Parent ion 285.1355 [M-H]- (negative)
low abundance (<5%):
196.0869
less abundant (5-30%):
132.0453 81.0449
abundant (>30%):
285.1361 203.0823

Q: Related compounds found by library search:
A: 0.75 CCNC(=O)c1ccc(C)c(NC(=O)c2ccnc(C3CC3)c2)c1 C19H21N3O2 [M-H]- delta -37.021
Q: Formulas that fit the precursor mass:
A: C15H18N4O2 (-0.7 ppm), C15H26OS2 (+0.9 ppm), C10H19ClN8 (+2.3 ppm), C11H14N10 (+8.7 ppm); 24 CHNOPSFCl formulas within 10 ppm
Q: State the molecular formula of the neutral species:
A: C15H18N4O2
Q: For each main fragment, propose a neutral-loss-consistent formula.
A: 203.0823 C11H11N2O2-; 132.0453 C8H6NO-; 81.0449 C4H5N2-
Q: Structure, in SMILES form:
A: CCNC(=O)c1ccc(C)c(NC(=O)c2cncn2C)c1
Q: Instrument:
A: Bruker timsTOF Pro 2
Q: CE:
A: stepped 20/40/60 eV
Q: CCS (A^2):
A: 192.9
